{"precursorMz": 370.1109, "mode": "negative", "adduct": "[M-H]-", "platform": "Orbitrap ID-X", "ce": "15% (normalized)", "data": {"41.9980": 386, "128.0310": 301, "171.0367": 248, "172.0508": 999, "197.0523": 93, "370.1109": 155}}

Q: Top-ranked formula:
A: C18H15F2N5O2
Q: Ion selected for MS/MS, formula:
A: C18H14F2N5O2-
Q: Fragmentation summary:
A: 172.0508 C9H6N3O-, 128.0310 C6H4F2N-, 41.9980 CNO-
Q: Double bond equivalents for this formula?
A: 13
Q: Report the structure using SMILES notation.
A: O=C(NCCn1nc(-c2cccnc2)ccc1=O)Nc1ccc(F)cc1F
